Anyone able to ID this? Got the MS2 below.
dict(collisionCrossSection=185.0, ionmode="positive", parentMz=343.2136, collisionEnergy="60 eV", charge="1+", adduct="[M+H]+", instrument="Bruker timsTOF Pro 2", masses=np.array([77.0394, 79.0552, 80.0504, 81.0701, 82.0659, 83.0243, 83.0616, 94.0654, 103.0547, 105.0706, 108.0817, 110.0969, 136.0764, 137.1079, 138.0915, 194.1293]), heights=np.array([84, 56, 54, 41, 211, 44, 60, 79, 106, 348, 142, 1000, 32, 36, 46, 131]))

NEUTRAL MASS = 342.2056
PRECURSOR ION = C19H27N4O2+
FRAGMENTS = 110.0969 C7H12N+; 105.0706 C8H9+; 82.0659 C5H8N+
DIAGNOSTIC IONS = 77.0394 = phenyl
FORMULA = C19H26N4O2
RDBE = 9
GROUPS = amide; tertiary amine; benzene ring; piperidine
NAME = 2-[3-(3-methyl-1,2,4-oxadiazol-5-yl)piperidin-1-yl]-N-(1-phenylethyl)propanamide
SMILES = Cc1noc(C2CCCN(C(C)C(=O)NC(C)c3ccccc3)C2)n1
